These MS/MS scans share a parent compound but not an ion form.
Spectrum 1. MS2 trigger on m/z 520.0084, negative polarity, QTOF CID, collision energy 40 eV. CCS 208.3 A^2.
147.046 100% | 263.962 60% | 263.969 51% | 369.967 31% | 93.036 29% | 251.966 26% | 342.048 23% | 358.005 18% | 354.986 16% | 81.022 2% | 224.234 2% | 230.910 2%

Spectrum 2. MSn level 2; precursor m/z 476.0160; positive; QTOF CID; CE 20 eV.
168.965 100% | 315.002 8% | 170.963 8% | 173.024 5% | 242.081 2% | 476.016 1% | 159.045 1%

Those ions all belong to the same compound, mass 475.0102 from 520.0084 as [M+HCOO]-; 475.0087 from 476.0160 as [M+H]+.
Q: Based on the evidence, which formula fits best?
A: C21H18BrNO5S
Q: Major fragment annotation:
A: from the [M+HCOO]- precursor, 342.048 C18H17BrNO-, 147.046 C9H7O2-
Q: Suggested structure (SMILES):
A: O=C(c1cc2ccccc2oc1=O)N(Cc1cccc(Br)c1)C1CCS(=O)(=O)C1
